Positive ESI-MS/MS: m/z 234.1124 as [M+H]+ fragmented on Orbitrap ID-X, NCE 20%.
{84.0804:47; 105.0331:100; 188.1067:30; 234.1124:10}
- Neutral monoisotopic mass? 233.1052
- Formulas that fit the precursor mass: C13H15NO3 (-0.3 ppm), C6H15N7OS (-3.2 ppm), C8H16ClN5O (+3.4 ppm), C7H16N5O2P (+4.1 ppm); 5 CHNOPSFCl formulas within 5 ppm
- Molecular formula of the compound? C13H15NO3
- Label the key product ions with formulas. 188.1067 C12H14NO+, 105.0331 C7H5O+, 84.0804 C5H10N+
- Do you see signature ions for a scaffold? 105.0331 = benzoyl
- Predicted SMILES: CC1(C(=O)O)CCCN1C(=O)c1ccccc1
- What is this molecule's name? 1-benzoyl-2-methylpyrrolidine-2-carboxylic acid
